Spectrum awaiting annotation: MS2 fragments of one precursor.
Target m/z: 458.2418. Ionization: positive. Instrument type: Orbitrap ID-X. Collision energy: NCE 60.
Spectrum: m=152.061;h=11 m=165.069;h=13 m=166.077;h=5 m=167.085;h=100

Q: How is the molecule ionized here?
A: [M+H]+
Q: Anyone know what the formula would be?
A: C28H31N3O3
Q: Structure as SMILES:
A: COC(=O)C(Cc1ccccc1)NC(=O)N1CCN(C(c2ccccc2)c2ccccc2)CC1
